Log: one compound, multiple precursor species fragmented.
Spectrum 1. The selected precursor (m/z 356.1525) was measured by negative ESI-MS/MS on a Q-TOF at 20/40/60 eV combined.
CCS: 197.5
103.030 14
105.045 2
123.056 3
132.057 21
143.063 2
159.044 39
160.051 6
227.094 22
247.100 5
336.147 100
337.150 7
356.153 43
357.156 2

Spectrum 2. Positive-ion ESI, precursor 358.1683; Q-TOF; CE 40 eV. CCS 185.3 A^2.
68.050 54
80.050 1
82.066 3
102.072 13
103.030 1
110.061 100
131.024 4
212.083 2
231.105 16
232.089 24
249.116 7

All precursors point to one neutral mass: 357.1598 from 356.1525 as [M-H]-; 357.1610 from 358.1683 as [M+H]+.
- Empirical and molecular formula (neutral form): C18H20FN5O2
- Fragment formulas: from the [M+H]+ precursor, 249.116 C12H14FN4O+, 232.089 C12H11FN3O+, 231.105 C12H12FN4+, 102.072 C5H9FN+, 68.050 C4H6N+
- Structure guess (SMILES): Cc1noc(C)c1CN1CC(F)CC1CNC(=O)c1ccc(C#N)cn1
